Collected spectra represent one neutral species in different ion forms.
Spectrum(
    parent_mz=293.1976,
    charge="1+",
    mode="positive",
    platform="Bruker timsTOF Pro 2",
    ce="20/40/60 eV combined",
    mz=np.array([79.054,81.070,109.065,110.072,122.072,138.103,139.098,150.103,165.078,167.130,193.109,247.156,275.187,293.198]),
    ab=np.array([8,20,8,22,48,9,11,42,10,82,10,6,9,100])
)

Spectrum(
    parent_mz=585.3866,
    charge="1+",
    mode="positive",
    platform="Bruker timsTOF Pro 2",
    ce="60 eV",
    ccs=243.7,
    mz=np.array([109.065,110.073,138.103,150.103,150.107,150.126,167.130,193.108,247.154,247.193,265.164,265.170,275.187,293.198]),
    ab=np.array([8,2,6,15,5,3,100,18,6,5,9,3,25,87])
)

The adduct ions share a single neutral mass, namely 292.1903 from 293.1976 as [M+H]+; 292.1897 from 585.3866 as [2M+H]+.
Formula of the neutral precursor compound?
C15H24N4O2
Annotate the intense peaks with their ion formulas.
from the [2M+H]+ precursor, 293.198 C15H25N4O2+; 275.187 C15H23N4O+; 193.108 C9H13N4O+; 167.130 C8H15N4+; 150.103 C8H12N3+
Can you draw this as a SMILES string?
Cn1c(CNC(=O)C2(O)CCCCC2)nnc1C1CCC1
